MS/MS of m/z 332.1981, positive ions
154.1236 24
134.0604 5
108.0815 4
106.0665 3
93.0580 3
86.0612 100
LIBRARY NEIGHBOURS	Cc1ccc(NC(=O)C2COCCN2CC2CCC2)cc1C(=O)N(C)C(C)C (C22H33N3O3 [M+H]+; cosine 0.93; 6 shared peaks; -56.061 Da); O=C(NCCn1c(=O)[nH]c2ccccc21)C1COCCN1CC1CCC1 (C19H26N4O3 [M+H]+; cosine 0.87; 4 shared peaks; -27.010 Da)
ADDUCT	[M+H]+
FORMULA	C18H25N3O3
FRAGMENTS	154.1236 C9H16NO+, 134.0604 C8H8NO+, 86.0612 C4H8NO+
SMILES	Cc1cc(NC(=O)C2COCCN2CC2CCC2)ccc1C(N)=O
INSTRUMENT	Bruker timsTOF Pro 2
COLLISION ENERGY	60 eV
CCS	187.9
